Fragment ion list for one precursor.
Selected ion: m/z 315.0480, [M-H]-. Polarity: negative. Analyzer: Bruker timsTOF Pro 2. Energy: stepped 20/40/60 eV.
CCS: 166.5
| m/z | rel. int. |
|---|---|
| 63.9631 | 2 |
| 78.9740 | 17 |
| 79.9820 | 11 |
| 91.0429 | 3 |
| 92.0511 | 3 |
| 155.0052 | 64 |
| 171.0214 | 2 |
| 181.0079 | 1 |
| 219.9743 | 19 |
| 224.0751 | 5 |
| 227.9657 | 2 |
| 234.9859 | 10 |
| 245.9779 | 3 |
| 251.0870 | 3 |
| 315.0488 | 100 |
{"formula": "C12H16N2O4S2", "smiles": "CC1=CCN(S(=O)(=O)c2cccc(S(N)(=O)=O)c2)CC1"}
